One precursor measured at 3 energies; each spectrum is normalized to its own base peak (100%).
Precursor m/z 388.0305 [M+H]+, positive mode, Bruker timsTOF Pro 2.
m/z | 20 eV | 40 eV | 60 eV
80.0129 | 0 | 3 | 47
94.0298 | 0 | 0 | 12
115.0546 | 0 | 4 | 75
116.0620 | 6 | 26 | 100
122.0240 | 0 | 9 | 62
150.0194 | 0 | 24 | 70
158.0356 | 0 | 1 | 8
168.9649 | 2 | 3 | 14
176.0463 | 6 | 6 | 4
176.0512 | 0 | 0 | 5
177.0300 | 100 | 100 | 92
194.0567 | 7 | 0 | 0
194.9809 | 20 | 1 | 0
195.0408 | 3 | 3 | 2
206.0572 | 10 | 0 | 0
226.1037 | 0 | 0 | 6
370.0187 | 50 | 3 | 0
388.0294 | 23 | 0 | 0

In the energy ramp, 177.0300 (C8H5N2O3+) starts as the base peak and 116.0620 (C9H8+) ends as it.
Formula: C17H14BrN3O3
Smiles: Cc1oc2nc[nH]c(=O)c2c1C(=O)NC1CC1c1ccc(Br)cc1
